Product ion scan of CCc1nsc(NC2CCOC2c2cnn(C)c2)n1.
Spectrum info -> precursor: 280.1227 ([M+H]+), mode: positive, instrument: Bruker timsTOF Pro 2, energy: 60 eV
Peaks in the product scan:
77.0384 [13.6], 80.0494 [27.5], 94.0649 [14.7], 95.0604 [100.0], 105.0466 [25.8], 107.0606 [13.9], 119.0606 [19.7], 121.0768 [13.9]
CCS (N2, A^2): 162.4
